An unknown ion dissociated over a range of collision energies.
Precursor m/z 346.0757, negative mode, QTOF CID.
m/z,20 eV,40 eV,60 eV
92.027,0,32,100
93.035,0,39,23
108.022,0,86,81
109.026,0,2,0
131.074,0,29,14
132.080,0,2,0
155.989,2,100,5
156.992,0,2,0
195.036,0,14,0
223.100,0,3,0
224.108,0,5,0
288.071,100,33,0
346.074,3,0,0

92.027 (C6H4O-) becomes the base peak at high energy, while 288.071 (C15H14NO3S-) holds that role at low energy.
ADDUCT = [M-H]-
FORMULA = C17H17NO5S
SMILES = O=C(O)COc1ccc(S(=O)(=O)Nc2ccc3c(c2)CCC3)cc1
